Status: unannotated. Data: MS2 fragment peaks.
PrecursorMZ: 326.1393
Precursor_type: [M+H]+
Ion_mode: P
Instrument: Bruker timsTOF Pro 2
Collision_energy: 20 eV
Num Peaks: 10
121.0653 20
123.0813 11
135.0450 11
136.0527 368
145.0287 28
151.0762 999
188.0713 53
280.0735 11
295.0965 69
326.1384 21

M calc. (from [M+H]+): 326.1393 - 1.0073 = 325.1320 Da
Formula: C19H19NO4, +1.9 ppm, RDBE 11 (one of 44 candidates at 10 ppm).
Main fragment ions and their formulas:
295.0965 C18H15O4+, loss of methylamine (CH5N)
188.0713 C11H10NO2+, loss of C8H10O2
151.0762 C9H11O2+, loss of C10H9NO2
136.0527 C8H8O2+, loss of C11H12NO2
Product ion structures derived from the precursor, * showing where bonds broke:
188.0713 *CN(C)C(=O)c1cc2ccccc2o1
151.0762 *Cc1cccc(OC)c1OC
136.0527 *c1cccc(OC)c1OC
Our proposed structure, COc1cccc(CN(C)C(=O)c2cc3ccccc3o2)c1OC, matches the formula C19H19NO4.
